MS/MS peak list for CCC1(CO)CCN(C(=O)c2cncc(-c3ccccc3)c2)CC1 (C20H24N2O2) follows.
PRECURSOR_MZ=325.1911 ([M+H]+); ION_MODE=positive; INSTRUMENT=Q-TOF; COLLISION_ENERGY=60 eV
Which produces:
Minor:
115.0552,116.0504
Intermediate:
78.0345 [C5H4N+],117.0598,124.1133 [C8H14N+]
Dominant:
127.0554,128.0623,129.0709,154.0665 [C11H8N+],155.0733 [C11H9N+],156.0820 [C11H10N+],184.0769 [C12H10NO+]
Collision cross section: 189.1
